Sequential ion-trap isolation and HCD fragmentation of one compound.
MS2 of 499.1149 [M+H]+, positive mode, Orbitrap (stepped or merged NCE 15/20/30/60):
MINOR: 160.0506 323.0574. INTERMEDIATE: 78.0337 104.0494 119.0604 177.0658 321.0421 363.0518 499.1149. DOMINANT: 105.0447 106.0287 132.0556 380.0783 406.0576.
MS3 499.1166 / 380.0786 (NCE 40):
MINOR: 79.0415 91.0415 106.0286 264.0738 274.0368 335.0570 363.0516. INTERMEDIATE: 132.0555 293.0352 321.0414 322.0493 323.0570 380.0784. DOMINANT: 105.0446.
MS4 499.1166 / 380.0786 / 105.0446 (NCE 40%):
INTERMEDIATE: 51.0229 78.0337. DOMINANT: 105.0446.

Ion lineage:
C23H18F3N6O2S+, minus C7H5NO gives C16H13F3N5OS+, minus C10H8F3N3OS gives C6H5N2+
- Determine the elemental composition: C23H17F3N6O2S
- Structural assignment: O=C(CSc1nnc(-c2ccncc2)n1-c1cccc(C(F)(F)F)c1)NC(=O)Nc1ccccc1
